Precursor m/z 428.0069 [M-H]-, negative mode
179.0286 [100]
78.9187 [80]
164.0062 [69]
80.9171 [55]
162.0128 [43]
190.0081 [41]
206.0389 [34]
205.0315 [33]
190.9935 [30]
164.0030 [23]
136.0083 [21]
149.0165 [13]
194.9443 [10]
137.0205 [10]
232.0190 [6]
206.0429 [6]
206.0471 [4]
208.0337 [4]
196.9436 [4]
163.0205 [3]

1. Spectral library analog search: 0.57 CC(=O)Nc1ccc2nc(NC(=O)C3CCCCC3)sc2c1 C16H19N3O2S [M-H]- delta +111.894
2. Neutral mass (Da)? 429.0147
3. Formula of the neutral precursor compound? C19H16BrN3O2S
4. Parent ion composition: C19H15BrN3O2S-
5. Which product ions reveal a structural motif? 78.9187 = bromide
6. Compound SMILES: CC(=O)Nc1ccc2nc(NC(=O)C3(c4ccc(Br)cc4)CC3)sc2c1
7. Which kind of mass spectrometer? Bruker timsTOF Pro 2
8. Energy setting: 60 eV
9. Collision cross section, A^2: 202.9
